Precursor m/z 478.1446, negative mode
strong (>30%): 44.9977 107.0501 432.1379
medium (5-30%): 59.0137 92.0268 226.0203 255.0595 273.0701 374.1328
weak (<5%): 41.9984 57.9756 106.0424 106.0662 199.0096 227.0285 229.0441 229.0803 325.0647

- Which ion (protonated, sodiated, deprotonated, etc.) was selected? [M+HCOO]-
- Neutral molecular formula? C24H23N3O3S
- Which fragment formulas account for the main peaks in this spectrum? 432.1379 C24H22N3O3S-; 226.0203 C12H6N2OS-; 107.0501 C7H7O-
- SMILES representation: CCN1C(=O)c2cccnc2Sc2cc(CNC(=O)COc3cccc(C)c3)ccc21
- Putative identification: N-[(6-ETHYL-5-OXO-5,6-DIHYDROPYRIDO[2,3-B][1,5]BENZOTHIAZEPIN-9-YL)METHYL]-2-(3-METHYLPHENOXY)ACETAMIDE
- MS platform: Orbitrap ID-X, MSn scans merged into one pseudo-MS2
- CE: merged NCE 15/20/40/60
